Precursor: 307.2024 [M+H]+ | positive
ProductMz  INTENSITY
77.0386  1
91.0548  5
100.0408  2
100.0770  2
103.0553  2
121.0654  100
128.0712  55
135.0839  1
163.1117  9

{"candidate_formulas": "C14H27FN2O4 (-1.2 ppm), C17H26N2O3 (+2.6 ppm), C12H27ClN6O (+5.3 ppm), C10H23FN8O2 (+7.6 ppm), C17H29ClF2 (+8.3 ppm); 14 CHNOPSFCl formulas within 10 ppm", "formula": "C17H26N2O3", "fragments": "163.1117 C11H15O+; 128.0712 C6H10NO2+; 121.0654 C8H9O+; 91.0548 C7H7+", "smiles": "CCCOc1ccc(CNC(=O)N(C)C2CCOC2)c(C)c1", "name": "3-methyl-1-[(2-methyl-4-propoxyphenyl)methyl]-3-(oxolan-3-yl)urea", "instrument": "Bruker timsTOF Pro 2", "collision_energy": "40 eV"}
